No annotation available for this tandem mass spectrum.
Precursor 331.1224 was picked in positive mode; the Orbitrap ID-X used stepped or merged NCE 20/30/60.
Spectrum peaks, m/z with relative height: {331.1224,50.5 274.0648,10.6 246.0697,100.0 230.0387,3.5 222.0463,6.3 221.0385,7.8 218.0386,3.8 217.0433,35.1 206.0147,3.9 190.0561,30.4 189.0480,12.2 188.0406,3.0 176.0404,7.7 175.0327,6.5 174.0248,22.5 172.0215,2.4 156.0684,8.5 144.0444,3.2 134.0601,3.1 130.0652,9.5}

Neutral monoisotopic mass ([M+H]+): 331.1224 - 1.0073 = 330.1151 Da
At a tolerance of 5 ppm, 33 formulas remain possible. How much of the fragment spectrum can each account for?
C10H17F3N4O5 +0.1 ppm, 91%
C16H18N4O2S +0.2 ppm, 100%
C9H15FN10OS +4.9 ppm, 90%
The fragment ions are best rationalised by C16H18N4O2S (delta +0.2 ppm, RDBE 10).
Here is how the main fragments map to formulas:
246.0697 C12H12N3OS+, loss of C4H7NO
217.0433 C11H9N2OS+, loss of C5H10N2O
190.0561 C10H10N2S+, loss of C6H9N2O2
189.0480 C10H9N2S+, loss of C6H10N2O2
174.0248 C9H6N2S+, loss of C7H13N2O2
Confirmed: C=CCNC(=O)CNC(=O)c1cccc(-n2ccnc2SC)c1 (C16H18N4O2S).
